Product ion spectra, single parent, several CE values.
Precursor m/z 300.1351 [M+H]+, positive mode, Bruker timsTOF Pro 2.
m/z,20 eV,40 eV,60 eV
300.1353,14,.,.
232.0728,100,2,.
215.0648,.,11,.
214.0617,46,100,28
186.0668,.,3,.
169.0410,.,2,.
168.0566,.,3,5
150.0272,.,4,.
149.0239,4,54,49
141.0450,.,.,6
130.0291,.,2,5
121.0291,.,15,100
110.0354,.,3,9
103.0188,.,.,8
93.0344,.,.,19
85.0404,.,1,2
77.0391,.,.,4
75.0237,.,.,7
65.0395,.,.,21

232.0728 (C11H10N3O3+) is most intense at low collision energy but is overtaken by 121.0291 (C7H5O2+) at high collision energy.
Formula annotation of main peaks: 232.0728 C11H10N3O3+, 214.0617 C11H8N3O2+, 149.0239 C8H5O3+, 121.0291 C7H5O2+, 93.0344 C6H5O+
What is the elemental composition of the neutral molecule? C16H17N3O3
Assigned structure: O=C(O)c1cccc(C(=O)Nc2ccnn2CC2CCC2)c1
What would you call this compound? 3-{[1-(cyclobutylmethyl)-1H-pyrazol-5-yl]carbamoyl}benzoic acid
